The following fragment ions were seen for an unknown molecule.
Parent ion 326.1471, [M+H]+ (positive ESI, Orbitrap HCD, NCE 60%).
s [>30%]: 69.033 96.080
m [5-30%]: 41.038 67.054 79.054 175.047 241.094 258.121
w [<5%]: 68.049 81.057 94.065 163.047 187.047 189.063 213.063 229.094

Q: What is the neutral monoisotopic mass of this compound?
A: 325.1402
Q: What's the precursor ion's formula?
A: C16H19F3N3O+
Q: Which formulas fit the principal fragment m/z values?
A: 258.121 C12H15F3N3+, 96.080 C6H10N+, 69.033 C4H5O+
Q: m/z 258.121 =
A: C12H15F3N3+
Q: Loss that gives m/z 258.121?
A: C4H4O
Q: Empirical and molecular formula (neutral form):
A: C16H18F3N3O
Q: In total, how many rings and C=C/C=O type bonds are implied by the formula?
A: 8
Q: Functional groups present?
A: amide; aniline nitrogen; pyridine; pyrrolidine; trifluoromethyl
Q: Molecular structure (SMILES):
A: O=C(C1CC1)N1CCC2CN(c3ccc(C(F)(F)F)cn3)CC21
